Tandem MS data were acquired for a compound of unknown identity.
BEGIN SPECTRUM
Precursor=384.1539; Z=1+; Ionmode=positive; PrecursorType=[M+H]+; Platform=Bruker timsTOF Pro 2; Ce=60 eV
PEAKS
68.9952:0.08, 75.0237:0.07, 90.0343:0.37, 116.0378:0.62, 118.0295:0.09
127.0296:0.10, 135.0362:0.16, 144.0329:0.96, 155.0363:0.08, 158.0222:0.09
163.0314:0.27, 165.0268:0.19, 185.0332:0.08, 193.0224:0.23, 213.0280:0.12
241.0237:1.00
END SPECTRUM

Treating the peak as [M+H]+ leaves a neutral of 384.1539 - 1.0073 = 383.1466 Da.
Formula: C18H20F3N3O3, +2.5 ppm, RDBE 9 (one of 100 candidates at 10 ppm).
Annotated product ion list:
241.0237 C10H4F3N2O2+, loss of C8H17NO
213.0280 C9H4F3N2O+, loss of C9H17NO2
127.0296 C8H3N2+, loss of C10H18F3NO3
90.0343 C6H4N+, loss of C12H17F3N2O3
68.9952 CF3+, loss of C17H21N3O3
We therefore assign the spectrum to CCC1(CNC(=O)c2cccc(-c3noc(C(F)(F)F)n3)c2)CCOCC1, a compound of formula C18H20F3N3O3.
